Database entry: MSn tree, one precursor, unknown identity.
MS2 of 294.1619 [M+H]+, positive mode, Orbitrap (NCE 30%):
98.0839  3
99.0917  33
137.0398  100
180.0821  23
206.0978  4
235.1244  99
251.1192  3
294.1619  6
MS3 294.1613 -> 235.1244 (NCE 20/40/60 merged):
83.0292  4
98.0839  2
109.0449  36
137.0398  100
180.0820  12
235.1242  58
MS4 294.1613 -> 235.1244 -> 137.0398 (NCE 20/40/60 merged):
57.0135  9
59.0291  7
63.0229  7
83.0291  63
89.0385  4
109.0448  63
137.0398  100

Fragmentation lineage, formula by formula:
C15H21FN3O2+ -(C2H5NO)-> C13H16FN2O+ -(C5H10N2)-> C8H6FO+
Q: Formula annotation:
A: C15H20FN3O2
Q: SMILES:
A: CNC(=O)CN1CCN(C(=O)c2cc(C)ccc2F)CC1
